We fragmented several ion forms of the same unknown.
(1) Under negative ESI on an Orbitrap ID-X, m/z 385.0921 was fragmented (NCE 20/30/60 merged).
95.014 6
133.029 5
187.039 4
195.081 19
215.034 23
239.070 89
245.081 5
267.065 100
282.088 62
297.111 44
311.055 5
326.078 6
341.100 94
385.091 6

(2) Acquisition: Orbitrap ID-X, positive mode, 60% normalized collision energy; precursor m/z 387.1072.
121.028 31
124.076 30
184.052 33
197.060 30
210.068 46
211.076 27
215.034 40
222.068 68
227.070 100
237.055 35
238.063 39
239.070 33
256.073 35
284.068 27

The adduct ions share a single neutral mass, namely 386.0994 from 385.0921 as [M-H]-, 386.0999 from 387.1072 as [M+H]+.
Which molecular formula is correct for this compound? C20H18O8
Assign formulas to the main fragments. from the [M-H]- precursor, 341.100 C19H17O6-; 297.111 C18H17O4-; 282.088 C17H14O4-; 267.065 C16H11O4-; 239.070 C15H11O3-
Write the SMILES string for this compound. COc1cc(C2=CC(=O)OC2CC(=O)O)c(OC)c(O)c1-c1ccc(O)cc1
Common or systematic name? 2-[3-[3-hydroxy-4-(4-hydroxyphenyl)-2,5-dimethoxyphenyl]-5-oxo-2H-furan-2-yl]acetic acid
